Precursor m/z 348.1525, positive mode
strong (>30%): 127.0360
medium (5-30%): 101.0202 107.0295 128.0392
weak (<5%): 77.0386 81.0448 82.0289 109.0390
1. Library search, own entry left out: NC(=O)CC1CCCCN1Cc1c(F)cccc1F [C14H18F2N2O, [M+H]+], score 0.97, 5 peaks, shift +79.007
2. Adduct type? [M+H]+
3. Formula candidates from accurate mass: C11H19F2N9S (0.0 ppm), C10H21ClF3N7O (+1.2 ppm), C18H19F2N3O2 (+2.0 ppm), C24H17N3 (+8.6 ppm), C9H23ClFN7O4 (-9.2 ppm); 62 CHNOPSFCl formulas within 10 ppm
4. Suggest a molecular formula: C18H19F2N3O2
5. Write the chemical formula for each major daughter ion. 127.0360 C7H5F2+; 109.0390 C5H5N2O+; 107.0295 C7H4F+
6. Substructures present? amide; methoxy; benzene ring; aryl fluoride
7. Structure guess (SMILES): COc1ccc(C(=O)N(Cc2cc(F)ccc2F)C2CCCC2)nn1
8. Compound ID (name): N-cyclopentyl-N-[(2,5-difluorophenyl)methyl]-6-methoxypyridazine-3-carboxamide
9. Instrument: Bruker timsTOF Pro 2
10. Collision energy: 60 eV
11. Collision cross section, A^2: 178.7
